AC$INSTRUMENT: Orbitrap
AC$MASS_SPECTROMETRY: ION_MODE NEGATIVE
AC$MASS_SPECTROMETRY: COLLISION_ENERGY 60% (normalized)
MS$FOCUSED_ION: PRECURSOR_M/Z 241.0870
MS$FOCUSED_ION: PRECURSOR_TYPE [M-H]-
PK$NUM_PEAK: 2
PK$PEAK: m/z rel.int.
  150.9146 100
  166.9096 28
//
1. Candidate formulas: C15H14O3 (-0.1 ppm), C6H16FN4O3P (-0.5 ppm), C10H17F3OS (-3.9 ppm), C9H20Cl2N2O (-4.1 ppm), C9H15N4O2P (+4.2 ppm); 12 CHNOPSFCl formulas within 5 ppm
2. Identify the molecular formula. C15H14O3
3. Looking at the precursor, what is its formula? C15H13O3-
